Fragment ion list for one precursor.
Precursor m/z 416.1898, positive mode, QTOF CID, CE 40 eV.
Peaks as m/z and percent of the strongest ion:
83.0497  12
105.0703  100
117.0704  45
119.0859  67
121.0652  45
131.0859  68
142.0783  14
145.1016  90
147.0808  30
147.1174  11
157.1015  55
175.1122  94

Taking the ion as [M+H]+, the neutral mass is 416.1898 - 1.0073 = 415.1825 Da.
Accurate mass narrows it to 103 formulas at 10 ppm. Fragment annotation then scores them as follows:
C16H29N7O2S2 +0.3 ppm, 100%
C21H23F2N5O2 +1.3 ppm, 100%
C23H29NO4S +1.9 ppm, 100%
C15H25N7O7 +2.4 ppm, 100%
Candidates C23H29NO4S and C15H25N7O7 explain the spectrum equally; C23H29NO4S is correct (+1.9 ppm, RDBE 10).
Identify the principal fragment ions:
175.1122 C12H15O+, loss of C11H15NO3S
157.1015 C12H13+, loss of C11H17NO4S
147.0808 C10H11O+, loss of C13H19NO3S
145.1016 C11H13+, loss of C12H17NO4S
142.0783 C11H10+, loss of C12H20NO4S
131.0859 C10H11+, loss of C13H19NO4S
119.0859 C9H11+, loss of C14H19NO4S
117.0704 C9H9+, loss of C14H21NO4S
105.0703 C8H9+, loss of C15H21NO4S
Portions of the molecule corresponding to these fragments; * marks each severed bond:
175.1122 *C1(c2ccc(C)cc2)CCOCC1
105.0703 *c1ccc(C(*)C)cc1
Verdict: CCS(=O)(=O)c1ccc(C(C)NC(=O)C2(c3ccc(C)cc3)CCOCC2)cc1 (formula C23H29NO4S).
